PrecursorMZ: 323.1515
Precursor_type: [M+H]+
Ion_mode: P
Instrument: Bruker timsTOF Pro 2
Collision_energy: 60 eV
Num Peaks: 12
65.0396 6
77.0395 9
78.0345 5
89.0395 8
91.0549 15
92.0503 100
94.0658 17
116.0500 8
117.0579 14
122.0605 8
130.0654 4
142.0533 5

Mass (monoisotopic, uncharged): 322.1430. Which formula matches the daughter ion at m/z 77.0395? C6H5+. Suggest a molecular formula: C18H18N4O2. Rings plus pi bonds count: 12. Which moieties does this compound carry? amide, methoxy, benzene ring, pyridine, pyrazole. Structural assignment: COc1ncccc1CNC(=O)c1cc(C)n(-c2ccccc2)n1.
